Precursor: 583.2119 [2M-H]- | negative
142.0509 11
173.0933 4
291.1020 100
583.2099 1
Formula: C11H20N2O5S
Fragments: 291.1020 C11H19N2O5S-; 173.0933 C7H13N2O3-; 142.0509 C6H8NO3-
Smiles: CC(C)C(NC(=O)N(C)C1CCS(=O)(=O)C1)C(=O)O
Name: (2R)-2-{[(1,1-dioxo-1lambda6-thiolan-3-yl)(methyl)carbamoyl]amino}-3-methylbutanoic acid
Instrument: Bruker timsTOF Pro 2
Collision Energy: 20 eV
Ccs: 245.1
